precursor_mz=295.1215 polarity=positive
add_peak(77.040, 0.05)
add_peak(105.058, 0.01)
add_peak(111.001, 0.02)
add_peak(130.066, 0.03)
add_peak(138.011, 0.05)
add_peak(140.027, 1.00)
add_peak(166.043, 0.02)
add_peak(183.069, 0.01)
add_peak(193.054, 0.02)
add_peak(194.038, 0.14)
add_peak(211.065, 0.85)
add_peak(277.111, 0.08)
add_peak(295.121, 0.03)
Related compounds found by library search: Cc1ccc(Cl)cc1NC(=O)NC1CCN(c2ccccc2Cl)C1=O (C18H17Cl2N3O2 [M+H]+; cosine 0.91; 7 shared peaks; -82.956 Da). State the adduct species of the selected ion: [M+H]+. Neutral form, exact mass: 294.1135. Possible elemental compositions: C8H19ClN8S (+0.1 ppm), C15H19ClN2O2 (+2.4 ppm), C11H12F2N8 (-3.7 ppm), C8H13F3N8O (-7.5 ppm), C8H16ClFN8O (+7.7 ppm); 33 CHNOPSFCl formulas within 10 ppm. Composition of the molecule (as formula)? C15H19ClN2O2. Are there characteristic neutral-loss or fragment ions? 77.040 = phenyl. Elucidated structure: CCCCC(=O)NC1CCN(c2ccccc2Cl)C1=O. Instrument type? Bruker timsTOF Pro 2. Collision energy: 20/40/60 eV combined. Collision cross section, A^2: 169.3.
